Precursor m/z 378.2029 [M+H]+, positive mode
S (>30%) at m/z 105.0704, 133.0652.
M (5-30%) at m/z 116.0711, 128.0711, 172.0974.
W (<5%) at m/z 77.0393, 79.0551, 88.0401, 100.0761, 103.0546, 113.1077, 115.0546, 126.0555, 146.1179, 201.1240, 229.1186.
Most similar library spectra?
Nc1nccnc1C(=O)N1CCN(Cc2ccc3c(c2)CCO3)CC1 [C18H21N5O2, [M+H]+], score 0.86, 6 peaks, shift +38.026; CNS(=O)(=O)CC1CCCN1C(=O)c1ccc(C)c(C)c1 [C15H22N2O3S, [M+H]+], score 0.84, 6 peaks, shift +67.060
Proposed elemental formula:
C19H27N3O5
Note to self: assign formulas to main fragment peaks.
172.0974 C8H14NO3+, 133.0652 C9H9O+, 128.0711 C6H10NO2+, 126.0555 C6H8NO2+, 116.0711 C5H10NO2+, 105.0704 C8H9+, 100.0761 C5H10NO+, 88.0401 C3H6NO2+
2D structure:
c1cccc2c1OCCC2NC(=O)CNC(=O)N1CCOC(COCC)C1
Library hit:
N-(3,4-dihydro-2H-1-benzopyran-4-yl)-2-{[2-(ethoxymethyl)morpholine-4-carbonyl]amino}acetamide
Which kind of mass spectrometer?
Bruker timsTOF Pro 2
Which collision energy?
40 eV
CCS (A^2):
192.7
